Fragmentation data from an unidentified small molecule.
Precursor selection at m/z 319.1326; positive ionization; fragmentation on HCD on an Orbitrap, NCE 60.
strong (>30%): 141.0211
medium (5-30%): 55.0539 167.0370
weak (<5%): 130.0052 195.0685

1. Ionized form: [M+H]+
2. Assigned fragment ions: 167.0370 C8H8ClN2+, 141.0211 C6H6ClN2+, 55.0539 C4H7+
3. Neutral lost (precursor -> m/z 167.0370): C8H12N2O
4. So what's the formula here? C16H19ClN4O
5. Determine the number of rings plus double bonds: 9
6. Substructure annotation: aniline nitrogen; pyridine; piperidine; pyrimidine; aryl chloride
7. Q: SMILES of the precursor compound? CCc1cnc(OC2CCN(c3ncccc3Cl)CC2)nc1
